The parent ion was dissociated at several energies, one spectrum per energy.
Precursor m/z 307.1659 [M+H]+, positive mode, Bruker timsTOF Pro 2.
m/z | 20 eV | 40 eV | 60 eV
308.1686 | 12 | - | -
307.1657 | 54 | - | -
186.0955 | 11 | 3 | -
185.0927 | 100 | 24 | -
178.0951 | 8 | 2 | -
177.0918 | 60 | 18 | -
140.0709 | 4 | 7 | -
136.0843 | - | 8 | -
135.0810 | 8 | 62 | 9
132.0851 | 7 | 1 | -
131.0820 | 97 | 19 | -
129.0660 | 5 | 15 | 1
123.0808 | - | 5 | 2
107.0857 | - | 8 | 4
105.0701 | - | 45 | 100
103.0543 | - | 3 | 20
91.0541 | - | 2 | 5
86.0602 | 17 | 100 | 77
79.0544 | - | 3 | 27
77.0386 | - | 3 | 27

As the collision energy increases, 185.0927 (C8H13N2O3+) gives way to 105.0701 (C8H9+) as the dominant ion.
1. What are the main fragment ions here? 185.0927 C8H13N2O3+, 177.0918 C11H13O2+, 135.0810 C9H11O+, 131.0820 C5H11N2O2+, 129.0660 C5H9N2O2+, 105.0701 C8H9+, 103.0543 C8H7+, 86.0602 C4H8NO+
2. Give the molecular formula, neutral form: C16H22N2O4
3. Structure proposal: Cc1cccc(OCCC(=O)N2CCOC(C(N)=O)C2)c1C
